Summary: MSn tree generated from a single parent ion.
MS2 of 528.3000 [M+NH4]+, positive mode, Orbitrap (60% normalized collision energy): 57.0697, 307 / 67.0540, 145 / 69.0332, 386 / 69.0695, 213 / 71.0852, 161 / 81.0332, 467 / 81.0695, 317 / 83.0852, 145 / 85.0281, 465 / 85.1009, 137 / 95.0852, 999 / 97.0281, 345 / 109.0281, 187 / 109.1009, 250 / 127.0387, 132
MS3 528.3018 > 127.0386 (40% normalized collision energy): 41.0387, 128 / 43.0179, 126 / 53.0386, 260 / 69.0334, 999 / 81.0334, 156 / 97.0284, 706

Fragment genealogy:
C23H46NO12+ -(C17H39NO9)-> C6H7O3+
1. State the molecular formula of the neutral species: C23H42O12
2. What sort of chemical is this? Lipids and lipid-like molecules > Saccharolipids
3. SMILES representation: CC(C)CCCCCCCC(=O)OCC1OC(OC2OC(CO)C(O)C(O)C2O)C(O)C(O)C1O
